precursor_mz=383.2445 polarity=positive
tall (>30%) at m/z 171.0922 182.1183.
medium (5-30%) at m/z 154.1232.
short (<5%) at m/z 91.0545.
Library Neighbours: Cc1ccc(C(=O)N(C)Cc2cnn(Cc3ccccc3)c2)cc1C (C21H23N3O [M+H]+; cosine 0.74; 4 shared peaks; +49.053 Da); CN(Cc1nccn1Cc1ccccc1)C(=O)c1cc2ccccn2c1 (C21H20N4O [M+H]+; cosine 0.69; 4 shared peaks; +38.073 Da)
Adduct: [M+H]+
Candidate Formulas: C22H30N4O2 (+0.9 ppm), C17H36FN2O4P (-6.4 ppm), C22H35FO2S (+8.0 ppm); 42 CHNOPSFCl formulas within 10 ppm
Formula: C22H30N4O2
Precursor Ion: C22H31N4O2+
Smiles: CN(Cc1cnn(Cc2ccccc2)c1)C(=O)C1CCCN1C(=O)C(C)(C)C
Name: N-[(1-benzyl-1H-pyrazol-4-yl)methyl]-1-(2,2-dimethylpropanoyl)-N-methylpyrrolidine-2-carboxamide
Instrument: Bruker timsTOF Pro 2
Collision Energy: 20 eV
Ccs: 195.6
